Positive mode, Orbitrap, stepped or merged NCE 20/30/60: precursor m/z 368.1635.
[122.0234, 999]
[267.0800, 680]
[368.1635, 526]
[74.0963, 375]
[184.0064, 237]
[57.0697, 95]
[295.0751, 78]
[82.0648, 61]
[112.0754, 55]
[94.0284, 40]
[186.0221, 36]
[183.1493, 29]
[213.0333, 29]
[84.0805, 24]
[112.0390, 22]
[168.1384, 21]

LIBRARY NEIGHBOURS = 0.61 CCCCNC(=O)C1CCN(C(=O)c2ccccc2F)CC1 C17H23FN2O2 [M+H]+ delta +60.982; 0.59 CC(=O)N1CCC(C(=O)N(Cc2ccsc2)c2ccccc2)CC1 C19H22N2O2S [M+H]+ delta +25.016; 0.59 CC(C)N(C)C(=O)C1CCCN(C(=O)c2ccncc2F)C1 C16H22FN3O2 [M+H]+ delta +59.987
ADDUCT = [M+H]+
NEUTRAL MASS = 367.1566
FORMULA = C17H25N3O4S
FRAGMENTS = 295.0751 C13H15N2O4S+, 267.0800 C12H15N2O3S+, 184.0064 C7H6NO3S+, 74.0963 C4H12N+, 57.0697 C4H9+
SMILES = CC(C)CNC(=O)C1CCN(C(=O)c2ccc(S(C)(=O)=O)nc2)CC1
